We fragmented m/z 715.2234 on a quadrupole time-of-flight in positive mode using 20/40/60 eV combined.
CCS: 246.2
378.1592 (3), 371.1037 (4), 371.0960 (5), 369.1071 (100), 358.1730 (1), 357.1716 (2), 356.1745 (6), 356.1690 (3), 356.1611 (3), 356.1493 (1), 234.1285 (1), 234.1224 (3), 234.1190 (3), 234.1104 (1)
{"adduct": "[2M+Na]+", "formula": "C15H20F2N2O3S", "rdbe": "6", "name": "3-[2-(2,6-difluorophenyl)ethyl]-1-[(1,1-dioxo-1lambda6-thian-4-yl)methyl]urea", "smiles": "O=C(NCCc1c(F)cccc1F)NCC1CCS(=O)(=O)CC1"}
